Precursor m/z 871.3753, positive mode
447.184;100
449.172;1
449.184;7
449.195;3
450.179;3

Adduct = [2M+Na]+
Neutral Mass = 424.1933
Formula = C23H28N4O2S
Instrument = Bruker timsTOF Pro 2
Collision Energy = 20/40/60 eV combined
Ccs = 289.1
